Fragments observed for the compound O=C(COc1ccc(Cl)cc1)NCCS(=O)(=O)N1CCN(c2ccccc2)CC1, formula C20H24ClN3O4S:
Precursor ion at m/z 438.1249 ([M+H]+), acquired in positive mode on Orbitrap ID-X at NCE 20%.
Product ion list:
161.1073   3 "C10H13N2+", 162.1150   20 "C10H14N2+", 163.1229   100 "C10H15N2+", 212.0473   9 "C10H11ClNO2+", 276.0092   56 "C10H11ClNO4S+", 374.1625   4, 438.1242   40 "C20H25ClN3O4S+"
